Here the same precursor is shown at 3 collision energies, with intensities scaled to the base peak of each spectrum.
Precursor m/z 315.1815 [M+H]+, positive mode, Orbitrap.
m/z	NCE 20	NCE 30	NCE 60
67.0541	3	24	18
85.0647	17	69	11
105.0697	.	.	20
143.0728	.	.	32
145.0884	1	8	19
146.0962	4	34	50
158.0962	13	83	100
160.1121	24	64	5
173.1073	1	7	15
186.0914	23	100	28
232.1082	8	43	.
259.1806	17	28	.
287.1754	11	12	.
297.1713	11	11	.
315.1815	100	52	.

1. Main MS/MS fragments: 297.1713 C17H21N4O+, 105.0697 C8H9+, 85.0647 C5H9O+, 67.0541 C5H7+
2. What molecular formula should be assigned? C17H22N4O2
3. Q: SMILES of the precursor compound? Cc1cccc(C)c1-n1nnc(C(=O)NCC2CCCO2)c1C
